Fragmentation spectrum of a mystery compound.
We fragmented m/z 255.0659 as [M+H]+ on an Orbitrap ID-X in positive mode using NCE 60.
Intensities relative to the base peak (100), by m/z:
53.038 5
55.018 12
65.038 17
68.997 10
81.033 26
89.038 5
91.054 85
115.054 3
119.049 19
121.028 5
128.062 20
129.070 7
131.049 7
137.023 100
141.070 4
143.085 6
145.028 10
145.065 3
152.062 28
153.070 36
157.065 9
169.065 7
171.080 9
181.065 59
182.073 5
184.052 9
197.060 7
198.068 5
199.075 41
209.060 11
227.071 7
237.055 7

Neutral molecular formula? C15H10O4
Candidate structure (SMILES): O=C1C(=Cc2ccc(O)cc2)Oc2cc(O)ccc21
Identity: Hispidol
